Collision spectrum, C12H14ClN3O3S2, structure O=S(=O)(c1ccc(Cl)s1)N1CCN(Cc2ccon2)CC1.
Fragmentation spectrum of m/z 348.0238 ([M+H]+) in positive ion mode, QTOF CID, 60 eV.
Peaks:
strong (>30%): 83.0612 97.0767 125.0714 130.9723
medium (5-30%): 70.0660 83.0372 85.0770 104.9568
